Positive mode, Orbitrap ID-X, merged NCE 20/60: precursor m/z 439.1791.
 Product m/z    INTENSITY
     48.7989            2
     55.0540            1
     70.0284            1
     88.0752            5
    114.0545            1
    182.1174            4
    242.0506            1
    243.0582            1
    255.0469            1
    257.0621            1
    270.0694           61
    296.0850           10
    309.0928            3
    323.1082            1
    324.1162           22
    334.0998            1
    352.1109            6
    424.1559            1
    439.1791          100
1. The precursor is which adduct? [M+H]+
2. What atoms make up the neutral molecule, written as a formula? C23H26N4O3S
3. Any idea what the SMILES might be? COc1ccc(-c2ccc3nc(N4CCC(C(=O)N5CCOCC5)CC4)sc3n2)cc1
4. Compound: 4-{1-[5-(4-METHOXYPHENYL)-[1,3]THIAZOLO[5,4-B]PYRIDIN-2-YL]PIPERIDINE-4-CARBONYL}MORPHOLINE
